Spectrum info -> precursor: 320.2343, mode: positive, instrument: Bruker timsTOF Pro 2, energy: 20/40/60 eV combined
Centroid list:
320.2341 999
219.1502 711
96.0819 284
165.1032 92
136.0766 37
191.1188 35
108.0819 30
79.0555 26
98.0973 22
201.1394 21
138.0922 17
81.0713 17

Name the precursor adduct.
[M+H]+
Molecular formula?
C18H29N3O2
Groups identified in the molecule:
tertiary amine; piperidine; morpholine
Structure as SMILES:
C1(C)COCCN1C1CCN(Cc2noc3c2CCCC3)CC1
